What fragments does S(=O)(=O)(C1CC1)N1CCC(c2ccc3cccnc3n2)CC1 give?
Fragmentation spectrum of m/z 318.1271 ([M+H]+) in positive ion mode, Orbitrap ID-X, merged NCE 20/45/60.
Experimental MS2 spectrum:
mid-size peaks: 131.060 [C8H7N2+]; 144.068 [C9H8N2+]; 169.076 [C11H9N2+]; 170.084 [C11H10N2+]; 181.076 [C12H9N2+]; 182.084 [C12H10N2+]; 183.092 [C12H11N2+]; 197.108 [C13H13N2+]; 212.118 [C13H14N3+]
big peaks: 157.076 [C10H9N2+]; 171.092 [C11H11N2+]; 318.127 [C16H20N3O2S+]
